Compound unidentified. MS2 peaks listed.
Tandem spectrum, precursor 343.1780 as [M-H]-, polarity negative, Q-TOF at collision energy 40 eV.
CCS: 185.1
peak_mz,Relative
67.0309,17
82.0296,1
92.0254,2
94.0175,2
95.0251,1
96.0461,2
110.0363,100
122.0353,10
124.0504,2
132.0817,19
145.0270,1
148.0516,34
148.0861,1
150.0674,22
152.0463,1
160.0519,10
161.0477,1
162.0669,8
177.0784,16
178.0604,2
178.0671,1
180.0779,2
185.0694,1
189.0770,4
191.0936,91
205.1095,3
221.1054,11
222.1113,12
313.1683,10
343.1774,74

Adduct [M-H]- -> M = 343.1780 + 1.0073 = 344.1853 Da
Accurate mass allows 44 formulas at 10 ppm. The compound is C18H24N4O3 (+1.3 ppm, 9 rings plus double bonds).
Assign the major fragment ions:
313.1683 C17H21N4O2-, loss of formaldehyde (CH2O)
221.1054 C10H13N4O2-, loss of C8H10O
191.0936 C9H11N4O-, loss of C9H12O2
177.0784 C8H9N4O-, loss of C10H14O2
150.0674 C7H8N3O-, loss of C11H15NO2
148.0516 C7H6N3O-, loss of C11H17NO2
132.0817 C9H10N-, loss of C9H13N3O3
110.0363 C4H4N3O-, loss of C14H19NO2
67.0309 C3H3N2-, loss of C15H20N2O3
Substructure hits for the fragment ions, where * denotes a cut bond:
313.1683 *C1(CNC(=O)c2ncc[nH]2)COCC(C)N1Cc1ccccc1
221.1054 *N1C(C)COCC1(*)CNC(=O)c1ncc[nH]1
132.0817 *C(C)N(*)Cc1ccccc1
110.0363 *NC(=O)c1ncc[nH]1
Confirmed: CC1COCC(CO)(CNC(=O)c2ncc[nH]2)N1Cc1ccccc1 (C18H24N4O3).
